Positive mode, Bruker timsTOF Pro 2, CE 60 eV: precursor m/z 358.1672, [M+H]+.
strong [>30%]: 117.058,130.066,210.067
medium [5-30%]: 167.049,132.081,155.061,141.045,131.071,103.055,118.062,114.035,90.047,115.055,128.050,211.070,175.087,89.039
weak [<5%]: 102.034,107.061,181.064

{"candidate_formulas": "C12H28ClN5O3S (-0.6 ppm), C21H19N5O (+2.7 ppm), C14H26ClF2N3O3 (-8.8 ppm); 49 CHNOPSFCl formulas within 10 ppm", "formula": "C21H19N5O", "fragments": "210.067 C12H8N3O+; 130.066 C9H8N+; 117.058 C8H7N+", "smiles": "Cc1cc(C(=O)NC(c2cccnc2)C2CC2)nn1-c1cccc(C#N)c1", "name": "1-(3-cyanophenyl)-N-[cyclopropyl(pyridin-3-yl)methyl]-5-methyl-1H-pyrazole-3-carboxamide"}
